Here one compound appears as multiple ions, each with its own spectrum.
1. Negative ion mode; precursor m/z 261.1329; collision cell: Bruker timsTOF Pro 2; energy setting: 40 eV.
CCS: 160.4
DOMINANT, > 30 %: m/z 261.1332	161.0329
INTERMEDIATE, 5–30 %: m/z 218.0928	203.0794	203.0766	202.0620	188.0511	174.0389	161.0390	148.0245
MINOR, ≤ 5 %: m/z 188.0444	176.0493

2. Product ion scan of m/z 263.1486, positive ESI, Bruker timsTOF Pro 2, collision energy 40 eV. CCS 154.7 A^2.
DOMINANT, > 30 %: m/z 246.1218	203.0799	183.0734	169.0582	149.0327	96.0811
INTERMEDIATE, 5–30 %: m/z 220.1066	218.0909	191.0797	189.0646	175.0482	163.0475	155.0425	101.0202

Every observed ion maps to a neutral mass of 262.1402 from 261.1329 as [M-H]-, 262.1413 from 263.1486 as [M+H]+.
formula	C11H17F3N4
fragments	from the [M+H]+ precursor, 246.1218 C11H15F3N3+; 203.0799 C9H10F3N2+; 183.0734 C9H9F2N2+; 149.0327 C5H4F3N2+; 96.0811 C6H10N+
smiles	NCCN1CCCC(c2cc(C(F)(F)F)[nH]n2)C1
